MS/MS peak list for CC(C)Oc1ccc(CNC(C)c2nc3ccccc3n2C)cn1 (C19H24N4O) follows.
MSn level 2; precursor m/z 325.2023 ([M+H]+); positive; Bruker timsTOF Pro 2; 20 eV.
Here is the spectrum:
picco 108.045: 1000; picco 133.077: 843; picco 150.092: 548; picco 151.089: 212; picco 159.092: 961; picco 193.134: 188; picco 325.203: 487
Collision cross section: 173.3
